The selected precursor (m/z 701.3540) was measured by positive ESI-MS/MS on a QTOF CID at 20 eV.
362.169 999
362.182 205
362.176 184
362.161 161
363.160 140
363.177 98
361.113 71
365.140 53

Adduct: [2M+Na]+. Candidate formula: C17H21N7O. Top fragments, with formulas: 362.169 C17H21N7NaO+. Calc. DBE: 11.
